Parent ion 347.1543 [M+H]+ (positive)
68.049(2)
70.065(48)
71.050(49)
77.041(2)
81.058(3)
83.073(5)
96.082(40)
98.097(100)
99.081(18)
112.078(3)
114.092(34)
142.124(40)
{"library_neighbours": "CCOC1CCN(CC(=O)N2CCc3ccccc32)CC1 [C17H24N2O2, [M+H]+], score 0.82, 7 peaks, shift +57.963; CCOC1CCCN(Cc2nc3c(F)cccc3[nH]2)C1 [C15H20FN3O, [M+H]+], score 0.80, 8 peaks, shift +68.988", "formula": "C17H22N4O2S", "fragments": "142.124 C8H16NO+, 98.097 C6H12N+, 96.082 C6H10N+, 71.050 C4H7O+, 70.065 C4H8N+", "name": "5-[(4-ethoxypiperidin-1-yl)methyl]-N-phenyl-1,3,4-thiadiazole-2-carboxamide", "smiles": "CCOC1CCN(Cc2nnc(C(=O)Nc3ccccc3)s2)CC1", "instrument": "Bruker timsTOF Pro 2", "collision_energy": "60 eV", "ccs": "192.8"}
